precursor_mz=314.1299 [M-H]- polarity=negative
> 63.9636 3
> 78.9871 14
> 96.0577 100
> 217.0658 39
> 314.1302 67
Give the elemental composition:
C12H21N5O3S
Anyone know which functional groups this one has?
amide, sulfonamide, piperidine
Which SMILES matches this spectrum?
Cc1nc(C)n(C2CCCN(C(=O)CNS(C)(=O)=O)C2)n1
Library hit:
N-{2-[3-(3,5-dimethyl-1H-1,2,4-triazol-1-yl)piperidin-1-yl]-2-oxoethyl}methanesulfonamide
Which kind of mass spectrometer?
Bruker timsTOF Pro 2
CE:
20/40/60 eV combined
Collision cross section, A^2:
172.2
